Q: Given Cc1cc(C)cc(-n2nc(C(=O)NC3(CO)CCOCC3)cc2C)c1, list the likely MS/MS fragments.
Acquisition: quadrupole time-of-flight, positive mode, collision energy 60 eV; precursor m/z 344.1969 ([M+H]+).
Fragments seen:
115.0547 <66>  117.0703 <64>  143.0743 <99>  144.0813 <94>  155.0618 <193>
169.0767 <649>[C11H9N2+]  170.0848 <733>[C11H10N2+]  213.1031 <1000>[C13H13N2O+]
Ion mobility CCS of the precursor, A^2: 191.2
